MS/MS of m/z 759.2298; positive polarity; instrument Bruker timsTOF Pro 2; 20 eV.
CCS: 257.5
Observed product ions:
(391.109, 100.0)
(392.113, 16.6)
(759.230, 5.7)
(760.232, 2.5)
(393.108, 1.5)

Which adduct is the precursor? [2M+Na]+
Formula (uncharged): C20H20N2O3S
